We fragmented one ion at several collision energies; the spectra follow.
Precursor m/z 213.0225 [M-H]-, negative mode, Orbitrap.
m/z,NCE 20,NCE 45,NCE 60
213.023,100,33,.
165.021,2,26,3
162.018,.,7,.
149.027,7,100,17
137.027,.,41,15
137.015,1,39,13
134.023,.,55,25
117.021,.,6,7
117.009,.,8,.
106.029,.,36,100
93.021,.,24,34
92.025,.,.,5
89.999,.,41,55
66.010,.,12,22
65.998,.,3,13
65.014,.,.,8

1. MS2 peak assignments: 165.021 C6H2FN4O-; 149.027 C6H2FN4-; 134.023 C5H2N4O-
2. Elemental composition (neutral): C7H4F2N4O2
3. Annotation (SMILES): O=C(O)c1cnc2ncnn2c1C(F)F
